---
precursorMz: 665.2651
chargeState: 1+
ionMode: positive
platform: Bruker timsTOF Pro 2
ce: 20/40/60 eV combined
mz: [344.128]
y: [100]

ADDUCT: [2M+Na]+
FORMULA: C17H20FNO4
